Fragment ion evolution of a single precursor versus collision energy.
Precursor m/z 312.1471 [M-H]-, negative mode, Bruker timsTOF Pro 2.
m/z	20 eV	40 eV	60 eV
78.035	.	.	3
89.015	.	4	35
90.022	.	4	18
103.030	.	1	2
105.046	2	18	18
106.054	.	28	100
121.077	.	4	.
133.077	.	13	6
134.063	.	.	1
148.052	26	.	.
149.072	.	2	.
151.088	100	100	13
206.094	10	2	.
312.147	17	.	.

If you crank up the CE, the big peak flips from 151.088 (C8H11N2O-) to 106.054 (C6H6N2-).
Which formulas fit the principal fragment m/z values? 151.088 C8H11N2O-, 148.052 C7H6N3O-, 133.077 C8H9N2-, 106.054 C6H6N2-, 105.046 C6H5N2-, 90.022 C5H2N2-, 89.015 C5HN2-. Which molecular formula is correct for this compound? C16H19N5O2. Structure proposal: Cn1c(C#N)ccc1C(=O)NCC1CCCOC1c1cn[nH]c1.
